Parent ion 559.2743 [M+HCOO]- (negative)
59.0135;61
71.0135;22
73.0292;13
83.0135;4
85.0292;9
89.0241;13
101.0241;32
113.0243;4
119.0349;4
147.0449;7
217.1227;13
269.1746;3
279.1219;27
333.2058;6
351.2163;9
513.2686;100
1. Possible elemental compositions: C25H45F3O3S2 (-0.2 ppm), C25H43ClF4N2S (-2.1 ppm), C26H42O10 (-3.3 ppm); 101 CHNOPSFCl formulas within 5 ppm
2. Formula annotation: C26H42O10
3. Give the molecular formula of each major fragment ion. 513.2686 C26H41O10-; 101.0241 C4H5O3-; 59.0135 C2H3O2-
4. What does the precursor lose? CH2O2 (formic acid from the adduct) to 513.2686
5. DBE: 6
6. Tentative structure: CC1(C(=O)O)CCCC2(C)C1CC(O)C13CC(C)(CCOC4OC(CO)C(O)C(O)C4O)CCC21O3
7. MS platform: Orbitrap ID-X
8. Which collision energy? stepped or merged NCE 15/20/60
